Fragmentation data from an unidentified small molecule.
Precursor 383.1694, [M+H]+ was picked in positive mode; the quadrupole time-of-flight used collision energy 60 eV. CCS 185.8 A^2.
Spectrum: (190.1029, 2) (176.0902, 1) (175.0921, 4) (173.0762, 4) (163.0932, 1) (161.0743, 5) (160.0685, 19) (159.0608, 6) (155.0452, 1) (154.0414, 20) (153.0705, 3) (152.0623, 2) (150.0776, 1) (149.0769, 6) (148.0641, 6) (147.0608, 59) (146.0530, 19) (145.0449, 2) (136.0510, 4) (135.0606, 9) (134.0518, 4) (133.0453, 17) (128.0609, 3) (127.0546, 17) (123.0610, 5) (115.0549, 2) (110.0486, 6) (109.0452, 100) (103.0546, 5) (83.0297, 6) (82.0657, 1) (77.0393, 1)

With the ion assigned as [M+H]+, the free molecule has mass 383.1694 - 1.0073 = 382.1621.
There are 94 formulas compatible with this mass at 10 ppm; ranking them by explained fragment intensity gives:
C19H25F2N2O2P -0.1 ppm, 100%
C20H25ClF2N2O -0.6 ppm, 100%
C13H19FN10O3 -1.1 ppm, 100%
C18H21F3N4O2 +1.2 ppm, 100%
C21H20F2N4O +4.2 ppm, 100%
C18H21F3N4O2 or C13H19FN10O3? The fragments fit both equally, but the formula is C18H21F3N4O2 (+1.2 ppm, RDBE 9).
Assigned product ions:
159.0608 C11H8F+, loss of C7H14F2N4O2
154.0414 C6H5FN3O+, loss of C12H17F2NO
147.0608 C10H8F+, loss of C8H14F2N4O2
135.0606 C9H8F+, loss of C9H14F2N4O2
133.0453 C9H6F+, loss of C9H16F2N4O2
127.0546 C10H7+, loss of C8H15F3N4O2
109.0452 C7H6F+, loss of C11H16F2N4O2; fluorobenzyl
Which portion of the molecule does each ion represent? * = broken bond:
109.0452 *Cc1ccc(F)cc1
Confirmed: O=C(Nc1cnn(C)c1C(F)F)N1CCC(CO)(Cc2ccc(F)cc2)C1 (C18H21F3N4O2).
